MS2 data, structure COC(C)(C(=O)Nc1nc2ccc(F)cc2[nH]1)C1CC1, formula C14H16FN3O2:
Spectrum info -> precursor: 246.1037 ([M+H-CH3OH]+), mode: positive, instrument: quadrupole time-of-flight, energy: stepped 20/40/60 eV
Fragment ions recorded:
      m/z  Relative       ion
   83.030        61
  108.025       127
  110.041        59
  123.036        59
  150.047       183  C7H5FN3+
  178.042       999 C8H5FN3O+
  246.105        56 C13H13FN3O+
